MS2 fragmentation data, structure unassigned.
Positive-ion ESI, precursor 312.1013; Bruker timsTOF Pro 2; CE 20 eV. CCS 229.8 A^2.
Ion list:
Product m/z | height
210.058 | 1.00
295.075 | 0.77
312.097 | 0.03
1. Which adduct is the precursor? [M+H]+
2. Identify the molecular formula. C13H17N3O4S
3. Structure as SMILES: NC(=O)NC(=O)CCN1CCS(=O)(=O)c2ccccc2C1
